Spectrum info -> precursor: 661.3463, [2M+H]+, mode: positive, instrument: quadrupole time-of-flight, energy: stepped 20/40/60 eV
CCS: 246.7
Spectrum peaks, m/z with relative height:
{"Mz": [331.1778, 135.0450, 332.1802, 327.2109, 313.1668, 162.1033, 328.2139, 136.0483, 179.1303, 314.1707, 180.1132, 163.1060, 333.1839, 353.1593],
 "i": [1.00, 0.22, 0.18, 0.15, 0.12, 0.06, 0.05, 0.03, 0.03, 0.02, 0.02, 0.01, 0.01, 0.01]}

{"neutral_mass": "330.1692", "precursor_ion": "C34H45N8O6+", "fragments": "331.1778 C17H23N4O3+, 313.1668 C17H21N4O2+, 162.1033 C9H12N3+, 135.0450 C8H7O2+", "diagnostic_ions": "135.0450 = methylenedioxybenzyl or methoxybenzoyl", "formula": "C17H22N4O3", "rdbe": "9", "groups": "amide; alcohol; methoxy; benzene ring", "smiles": "COc1ccc(C(=O)NCC2CC(c3nncn3C)CC2O)cc1"}
